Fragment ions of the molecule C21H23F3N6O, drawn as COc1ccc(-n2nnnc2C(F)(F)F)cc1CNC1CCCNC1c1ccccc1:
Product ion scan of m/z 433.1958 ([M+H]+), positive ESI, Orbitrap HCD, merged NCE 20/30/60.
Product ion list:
82.0651 45 <C5H8N+>
84.0807 63 <C5H10N+>
91.0542 100 <C7H7+>
115.0543 42 <C9H7+>
132.0808 162 <C9H10N+>
160.1121 999 <C11H14N+>
177.1389 57 <C11H17N2+>
179.0418 194
197.0524 58
199.0481 142
201.0638 58
229.0590 360
